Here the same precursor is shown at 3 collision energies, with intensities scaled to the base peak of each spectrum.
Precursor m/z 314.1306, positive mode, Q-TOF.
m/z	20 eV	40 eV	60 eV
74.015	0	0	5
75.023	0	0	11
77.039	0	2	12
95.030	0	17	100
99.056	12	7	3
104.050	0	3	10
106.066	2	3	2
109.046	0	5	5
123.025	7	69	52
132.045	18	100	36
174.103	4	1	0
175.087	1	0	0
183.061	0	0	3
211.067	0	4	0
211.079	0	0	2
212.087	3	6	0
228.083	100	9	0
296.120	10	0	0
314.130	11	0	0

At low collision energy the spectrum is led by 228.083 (C14H11FNO+); at high energy, 95.030 (C6H4F+) takes over.
Question: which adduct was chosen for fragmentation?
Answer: [M+H]+
Question: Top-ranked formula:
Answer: C17H16FN3O2
Question: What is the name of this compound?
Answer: 3-fluoro-N-{2-[(2-oxoimidazolidin-1-yl)methyl]phenyl}benzamide
Question: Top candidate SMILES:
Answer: O=C(Nc1ccccc1CN1CCNC1=O)c1cccc(F)c1
